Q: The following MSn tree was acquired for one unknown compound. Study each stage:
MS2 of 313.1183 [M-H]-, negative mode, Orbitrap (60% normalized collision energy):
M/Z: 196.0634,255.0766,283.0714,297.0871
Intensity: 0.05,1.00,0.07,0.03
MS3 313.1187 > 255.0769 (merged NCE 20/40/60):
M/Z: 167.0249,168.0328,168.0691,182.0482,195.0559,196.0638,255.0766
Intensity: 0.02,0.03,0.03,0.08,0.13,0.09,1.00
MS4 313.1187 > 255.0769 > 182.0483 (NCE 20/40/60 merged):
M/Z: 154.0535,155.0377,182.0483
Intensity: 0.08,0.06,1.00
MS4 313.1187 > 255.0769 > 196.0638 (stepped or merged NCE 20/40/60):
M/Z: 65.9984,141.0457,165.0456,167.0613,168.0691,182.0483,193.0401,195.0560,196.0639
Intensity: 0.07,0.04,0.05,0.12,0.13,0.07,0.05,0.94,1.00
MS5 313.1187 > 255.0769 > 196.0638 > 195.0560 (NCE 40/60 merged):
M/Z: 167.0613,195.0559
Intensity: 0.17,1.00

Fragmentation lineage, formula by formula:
C17H17N2O4- -(C3H6O)-> C14H11N2O3- -(C2H3O2)-> C12H8N2O- -(H)-> C12H7N2O-
1. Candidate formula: C17H18N2O4
2. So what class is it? Indoles and derivatives / Pyridoindoles
3. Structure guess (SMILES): CCc1c(C(=O)OC)ncc2[nH]c3cc(OC)c(OC)cc3c12
4. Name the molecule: DMCM
